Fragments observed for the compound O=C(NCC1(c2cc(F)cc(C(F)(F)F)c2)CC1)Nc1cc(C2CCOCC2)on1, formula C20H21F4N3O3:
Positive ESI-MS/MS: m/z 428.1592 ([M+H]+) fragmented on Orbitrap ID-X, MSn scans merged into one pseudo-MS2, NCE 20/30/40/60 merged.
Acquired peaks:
148.0681:15,
169.0971:40 [C8H13N2O2+],
177.0322:31 [C8H5F4+],
195.0764:47 [C9H11N2O3+],
197.0572:16 [C11H8F3+],
212.1031:100 [C9H14N3O3+],
217.0636:45 [C11H9F4+],
234.0902:32 [C11H12F4N+]
